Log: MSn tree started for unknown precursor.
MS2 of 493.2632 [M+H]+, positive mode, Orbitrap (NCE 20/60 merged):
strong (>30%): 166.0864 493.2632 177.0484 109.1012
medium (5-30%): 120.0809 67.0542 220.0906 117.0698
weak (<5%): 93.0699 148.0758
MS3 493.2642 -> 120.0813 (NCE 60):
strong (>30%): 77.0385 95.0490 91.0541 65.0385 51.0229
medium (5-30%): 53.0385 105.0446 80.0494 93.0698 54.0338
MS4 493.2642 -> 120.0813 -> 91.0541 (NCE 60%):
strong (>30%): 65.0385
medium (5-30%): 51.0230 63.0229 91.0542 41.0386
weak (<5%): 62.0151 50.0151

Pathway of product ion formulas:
C28H37N4O2S+ -(C20H27N3O2S)-> C8H10N+ -(CH3N)-> C7H7+
formula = C28H36N4O2S
name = Lurasidone
smiles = O=C1C2C3CCC(C3)C2C(=O)N1CC1CCCCC1CN1CCN(c2nsc3ccccc23)CC1
